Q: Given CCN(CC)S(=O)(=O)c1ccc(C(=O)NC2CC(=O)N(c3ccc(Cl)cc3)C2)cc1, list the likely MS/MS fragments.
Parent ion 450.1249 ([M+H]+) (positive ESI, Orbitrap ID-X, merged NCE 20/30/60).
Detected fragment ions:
MAJOR: 194.0367 [C10H9ClNO+] | MODERATE: 130.0651 [C9H8N+] / 131.0729 [C9H9N+] / 138.0105 [C7H5ClN+] / 166.0418 [C9H9ClN+] / 450.1245 [C21H25ClN3O4S+] | MINOR: 159.0677 / 240.0690 [C11H14NO3S+] / 257.0956 [C11H17N2O3S+]
